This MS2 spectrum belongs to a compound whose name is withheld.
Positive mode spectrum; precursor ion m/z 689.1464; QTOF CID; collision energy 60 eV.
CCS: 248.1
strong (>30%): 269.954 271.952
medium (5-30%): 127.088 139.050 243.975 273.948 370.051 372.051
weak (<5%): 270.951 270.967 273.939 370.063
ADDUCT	[2M+Na]+
FORMULA	C15H15N3O4S
SMILES	CN(C)S(=O)(=O)c1ccc2c(c1)oc(=O)n2Cc1ccccn1
